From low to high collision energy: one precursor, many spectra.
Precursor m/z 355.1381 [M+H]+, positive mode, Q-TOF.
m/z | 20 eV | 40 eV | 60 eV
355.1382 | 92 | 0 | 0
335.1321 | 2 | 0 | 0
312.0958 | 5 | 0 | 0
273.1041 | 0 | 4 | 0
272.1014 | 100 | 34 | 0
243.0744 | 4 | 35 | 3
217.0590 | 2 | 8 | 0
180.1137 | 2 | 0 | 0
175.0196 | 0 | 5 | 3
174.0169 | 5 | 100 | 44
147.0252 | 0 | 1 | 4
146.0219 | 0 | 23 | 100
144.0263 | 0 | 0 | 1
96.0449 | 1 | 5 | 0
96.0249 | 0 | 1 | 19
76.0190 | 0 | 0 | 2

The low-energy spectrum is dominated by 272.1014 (C12H13F3N3O+), the high-energy spectrum by 146.0219 (C6H3F3N+).
- Interpreted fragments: 272.1014 C12H13F3N3O+, 243.0744 C11H10F3N2O+, 174.0169 C7H3F3NO+, 146.0219 C6H3F3N+
- Empirical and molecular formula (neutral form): C16H17F3N4O2
- Which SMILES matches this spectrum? c1(C(F)(F)F)ncccc1C(=O)N1CCN(Cc2cc(C)no2)CC1
